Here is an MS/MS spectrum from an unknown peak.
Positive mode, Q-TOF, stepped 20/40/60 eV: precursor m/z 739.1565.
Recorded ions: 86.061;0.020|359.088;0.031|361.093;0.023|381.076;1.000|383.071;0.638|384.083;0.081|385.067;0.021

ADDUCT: [2M+Na]+
FORMULA: C16H20Cl2N2O3
SMILES: O=C(C1CC(O)CN1)N1CCCC(Oc2ccc(Cl)c(Cl)c2)C1
